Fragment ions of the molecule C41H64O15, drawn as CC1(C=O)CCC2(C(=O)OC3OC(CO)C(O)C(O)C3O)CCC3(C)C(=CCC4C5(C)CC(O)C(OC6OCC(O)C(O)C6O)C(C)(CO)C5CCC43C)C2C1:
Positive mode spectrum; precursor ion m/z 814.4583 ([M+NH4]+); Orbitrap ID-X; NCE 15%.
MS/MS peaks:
180.0866 245
187.1482 500 C14H19+
205.1588 158 C14H21O+
421.3104 416 C29H41O2+
437.3070 175 C29H41O3+
439.3224 103 C29H43O3+
449.3049 385 C30H41O3+
467.3161 880 C30H43O4+
485.3263 999 C30H45O5+
503.3355 193 C30H47O6+
647.3786 275 C36H55O10+
